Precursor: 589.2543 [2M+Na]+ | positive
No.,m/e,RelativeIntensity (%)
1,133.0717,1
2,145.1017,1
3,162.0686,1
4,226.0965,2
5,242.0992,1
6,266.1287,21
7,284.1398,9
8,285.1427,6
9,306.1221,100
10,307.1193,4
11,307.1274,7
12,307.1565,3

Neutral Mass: 283.1321
Formula: C16H17N3O2
Smiles: COc1cc(C(=O)N2c3ccccc3CC2(C)C)ncn1
Instrument: Bruker timsTOF Pro 2
Collision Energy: 60 eV
Ccs: 249.1
